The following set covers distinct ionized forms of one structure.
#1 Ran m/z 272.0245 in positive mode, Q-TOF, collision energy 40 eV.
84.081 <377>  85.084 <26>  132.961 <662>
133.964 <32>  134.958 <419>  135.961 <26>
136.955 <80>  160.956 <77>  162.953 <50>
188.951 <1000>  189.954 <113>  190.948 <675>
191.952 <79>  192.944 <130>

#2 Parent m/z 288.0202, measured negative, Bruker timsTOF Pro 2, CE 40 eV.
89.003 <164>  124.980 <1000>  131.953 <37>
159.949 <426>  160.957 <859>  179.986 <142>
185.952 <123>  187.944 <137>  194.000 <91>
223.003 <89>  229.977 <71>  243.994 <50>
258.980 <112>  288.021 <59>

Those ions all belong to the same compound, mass 289.0278 from 272.0245 as [M+H-H2O]+, 289.0275 from 288.0202 as [M-H]-.
Neutral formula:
C12H13Cl2NO3
Annotate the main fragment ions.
from the [M+H-H2O]+ precursor, 188.951 C7H3Cl2O2+, 160.956 C6H3Cl2O+, 132.961 C5H3Cl2+, 84.081 C5H10N+
Compound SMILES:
CC(O)C1(NC(=O)c2cc(Cl)cc(Cl)c2O)CC1
